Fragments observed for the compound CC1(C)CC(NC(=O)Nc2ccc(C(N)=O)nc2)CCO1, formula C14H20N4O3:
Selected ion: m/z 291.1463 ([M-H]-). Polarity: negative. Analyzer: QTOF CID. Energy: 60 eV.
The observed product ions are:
93.0466 (100, C5H5N2-), 118.0425 (10, C6H4N3-), 136.0519 (65, C6H6N3O-)
CCS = 177.9
